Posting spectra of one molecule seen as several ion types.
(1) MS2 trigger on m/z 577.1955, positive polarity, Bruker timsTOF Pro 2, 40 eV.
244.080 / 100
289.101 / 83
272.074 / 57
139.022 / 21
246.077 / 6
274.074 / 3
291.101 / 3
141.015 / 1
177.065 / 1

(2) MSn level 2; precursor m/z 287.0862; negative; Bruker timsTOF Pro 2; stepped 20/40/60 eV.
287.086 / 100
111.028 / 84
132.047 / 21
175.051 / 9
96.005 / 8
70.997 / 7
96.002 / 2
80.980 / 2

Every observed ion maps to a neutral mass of 288.0941 from 577.1955 as [2M+H]+; 288.0935 from 287.0862 as [M-H]-.
FORMULA: C15H16N2O2S
FRAGMENTS: from the [2M+H]+ precursor, 289.101 C15H17N2O2S+; 272.074 C15H14NO2S+; 244.080 C14H14NOS+; 139.022 C7H7OS+
SMILES: Cc1cc(C(=O)Nc2ccc(CC(N)=O)cc2)sc1C
